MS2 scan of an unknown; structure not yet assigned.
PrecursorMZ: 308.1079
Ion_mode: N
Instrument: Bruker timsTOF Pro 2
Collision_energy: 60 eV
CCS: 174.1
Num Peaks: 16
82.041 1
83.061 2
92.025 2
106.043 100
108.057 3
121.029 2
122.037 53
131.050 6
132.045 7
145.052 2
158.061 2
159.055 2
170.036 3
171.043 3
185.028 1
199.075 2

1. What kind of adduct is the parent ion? [M-H]-
2. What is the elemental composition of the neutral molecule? C14H19N3O3S
3. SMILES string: COc1ccc(S(=O)(=O)Nc2ccnn2C(C)C)cc1C
